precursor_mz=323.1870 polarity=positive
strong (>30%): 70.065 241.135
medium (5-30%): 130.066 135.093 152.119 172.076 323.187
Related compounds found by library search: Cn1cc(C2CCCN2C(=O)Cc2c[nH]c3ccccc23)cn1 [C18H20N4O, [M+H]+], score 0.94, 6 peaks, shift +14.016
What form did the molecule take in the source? [M+H]+
Give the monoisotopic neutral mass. 322.1794
Possible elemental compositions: C16H31FOS2 (-1.0 ppm), C19H22N4O (+1.1 ppm), C16H23FN4O2 (-2.4 ppm), C16H28F2O2S (+5.9 ppm), C19H27FOS (+9.5 ppm); 25 CHNOPSFCl formulas within 10 ppm
Anyone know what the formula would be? C19H22N4O
Compound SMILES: Cn1cc(C2CCCN2C(=O)CCc2c[nH]c3ccccc23)cn1
Which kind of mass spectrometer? Bruker timsTOF Pro 2
Which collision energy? 20 eV
CCS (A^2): 167.3
